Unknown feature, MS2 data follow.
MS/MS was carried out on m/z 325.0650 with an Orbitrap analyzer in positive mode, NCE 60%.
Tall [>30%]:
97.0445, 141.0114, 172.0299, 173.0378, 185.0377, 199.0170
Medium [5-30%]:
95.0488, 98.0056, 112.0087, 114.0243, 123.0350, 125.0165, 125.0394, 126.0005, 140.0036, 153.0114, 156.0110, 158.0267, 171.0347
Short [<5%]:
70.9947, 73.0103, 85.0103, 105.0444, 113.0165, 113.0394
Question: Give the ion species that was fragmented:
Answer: [M+H]+
Question: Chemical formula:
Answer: C14H13FN2O4S
Question: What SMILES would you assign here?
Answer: COC(=O)c1sc(NC(=O)COc2ccccc2F)nc1C
Question: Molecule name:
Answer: methyl 2-{[(2-fluorophenoxy)acetyl]amino}-4-methyl-1,3-thiazole-5-carboxylate
